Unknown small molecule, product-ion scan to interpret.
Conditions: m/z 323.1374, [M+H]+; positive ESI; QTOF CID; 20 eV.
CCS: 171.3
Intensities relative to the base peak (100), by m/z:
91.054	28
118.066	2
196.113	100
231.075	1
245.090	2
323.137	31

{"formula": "C17H17F3N2O", "smiles": "O=C(CNc1ccccc1Cc1ccccc1)NCC(F)(F)F"}
